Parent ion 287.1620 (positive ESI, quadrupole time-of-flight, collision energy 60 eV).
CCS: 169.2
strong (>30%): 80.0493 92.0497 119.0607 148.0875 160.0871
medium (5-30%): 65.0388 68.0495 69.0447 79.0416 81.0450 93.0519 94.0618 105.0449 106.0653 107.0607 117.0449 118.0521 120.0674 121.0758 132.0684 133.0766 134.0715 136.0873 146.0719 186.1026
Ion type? [M+H]+. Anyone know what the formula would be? C14H18N6O. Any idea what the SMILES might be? COC1CN(c2ccnc(C3CC3)n2)CC1c1c[nH]nn1. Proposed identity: 2-cyclopropyl-4-[(3S,4S)-3-methoxy-4-(1H-1,2,3-triazol-4-yl)pyrrolidin-1-yl]pyrimidine.
